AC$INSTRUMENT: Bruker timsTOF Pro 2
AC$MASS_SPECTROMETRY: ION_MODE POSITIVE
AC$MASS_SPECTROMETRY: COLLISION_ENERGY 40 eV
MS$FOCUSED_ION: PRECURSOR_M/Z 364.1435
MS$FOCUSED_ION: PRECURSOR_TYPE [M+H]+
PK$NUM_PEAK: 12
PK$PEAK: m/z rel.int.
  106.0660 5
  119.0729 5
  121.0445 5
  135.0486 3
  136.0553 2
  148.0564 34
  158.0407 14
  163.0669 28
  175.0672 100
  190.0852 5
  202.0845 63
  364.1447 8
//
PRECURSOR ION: C19H18F4N3+
FORMULA: C19H17F4N3
RDBE: 11
SMILES: Fc1ccc(-c2n[nH]cc2CNc2ccc(CCC(F)(F)F)cc2)cc1
